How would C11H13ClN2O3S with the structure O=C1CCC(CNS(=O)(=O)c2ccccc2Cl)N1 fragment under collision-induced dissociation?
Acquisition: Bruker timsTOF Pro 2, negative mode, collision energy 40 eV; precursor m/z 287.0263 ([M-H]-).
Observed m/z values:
above 30% of base peak: 126.012, 189.973. 5-30%: 77.966, 90.034, 111.056, 113.072. below 5%: 90.038, 141.001, 153.997.
